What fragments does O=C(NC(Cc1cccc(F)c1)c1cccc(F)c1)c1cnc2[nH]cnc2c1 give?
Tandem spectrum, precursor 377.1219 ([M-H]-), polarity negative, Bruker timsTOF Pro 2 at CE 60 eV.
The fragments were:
[267.069:0.08] [143.036:0.03] [117.033:1.00] [116.025:0.17]
CCS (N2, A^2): 195.0
